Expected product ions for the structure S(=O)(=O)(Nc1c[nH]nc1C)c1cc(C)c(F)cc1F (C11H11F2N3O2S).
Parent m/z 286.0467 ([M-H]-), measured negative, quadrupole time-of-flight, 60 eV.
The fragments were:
mz = [127.036, 107.031, 87.025, 63.963];
intensity = [0.107, 1.000, 0.103, 0.027];
assignment = ["C7H5F2-", "C7H4F-", "C7H3-", "O2S-"]
CCS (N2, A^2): 158.8
